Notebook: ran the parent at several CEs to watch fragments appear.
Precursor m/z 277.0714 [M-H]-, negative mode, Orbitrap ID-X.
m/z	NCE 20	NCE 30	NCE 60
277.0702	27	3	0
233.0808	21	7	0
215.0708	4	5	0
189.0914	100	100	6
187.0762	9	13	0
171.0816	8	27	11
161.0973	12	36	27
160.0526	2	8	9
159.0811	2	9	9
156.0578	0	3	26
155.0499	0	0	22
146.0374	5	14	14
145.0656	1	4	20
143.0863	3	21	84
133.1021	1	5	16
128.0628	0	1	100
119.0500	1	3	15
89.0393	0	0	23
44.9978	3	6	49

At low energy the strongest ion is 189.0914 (C12H13O2-), but at high energy 128.0628 (C10H8-) outgrows it.
- Assign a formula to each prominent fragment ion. 233.0808 C13H13O4-; 189.0914 C12H13O2-; 187.0762 C12H11O2-; 171.0816 C12H11O-; 161.0973 C11H13O-; 156.0578 C11H8O-; 155.0499 C11H7O-; 146.0374 C9H6O2-
- Best-fit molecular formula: C14H14O6
- What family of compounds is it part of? Lipids and lipid-like molecules / Prenol lipids
- Translate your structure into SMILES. CCC1C(=O)OC23C=CC4C(C(=O)O)=COC(OC12)C43
- Name: beta-Dihydroplumericinic acid
- Literature-reported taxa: Himatanthus phagedaenicus
